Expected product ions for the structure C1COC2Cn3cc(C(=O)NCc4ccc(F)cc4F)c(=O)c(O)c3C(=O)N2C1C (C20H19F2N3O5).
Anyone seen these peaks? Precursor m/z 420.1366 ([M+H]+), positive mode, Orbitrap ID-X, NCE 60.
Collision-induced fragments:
44.049: I = 0.027 = C2H6N+; 114.091: I = 0.087 = C6H12NO+; 127.035: I = 1.000; 154.013: I = 0.042; 177.030: I = 0.069 = C8H5N2O3+; 200.019: I = 0.043; 223.035: I = 0.030 = C9H7N2O5+; 233.092: I = 0.072 = C12H13N2O3+; 249.087: I = 0.067 = C12H13N2O4+; 267.098: I = 0.065;
277.083: I = 0.041; 295.093: I = 0.368
